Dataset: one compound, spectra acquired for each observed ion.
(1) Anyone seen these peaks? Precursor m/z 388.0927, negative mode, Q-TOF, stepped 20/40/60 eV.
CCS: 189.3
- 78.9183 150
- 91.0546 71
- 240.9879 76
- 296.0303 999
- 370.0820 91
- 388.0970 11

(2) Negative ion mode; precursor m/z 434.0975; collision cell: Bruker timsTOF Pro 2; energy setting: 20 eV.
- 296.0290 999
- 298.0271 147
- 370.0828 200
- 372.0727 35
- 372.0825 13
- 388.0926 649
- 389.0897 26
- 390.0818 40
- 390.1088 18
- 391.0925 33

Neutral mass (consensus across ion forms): 389.1000 from 388.0927 as [M-H]-, 389.0993 from 434.0975 as [M+HCOO]-
1. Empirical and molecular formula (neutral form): C20H24BrNO2
2. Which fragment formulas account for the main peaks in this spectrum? from the [M-H]- precursor, 370.0820 C20H21BrNO-, 296.0303 C13H15BrNO2-, 91.0546 C7H7-, 78.9183 Br-
3. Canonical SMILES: Cc1cc(CCC(=O)NC(C)C(O)Cc2ccccc2)ccc1Br
4. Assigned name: 3-(4-bromo-3-methylphenyl)-N-(3-hydroxy-4-phenylbutan-2-yl)propanamide
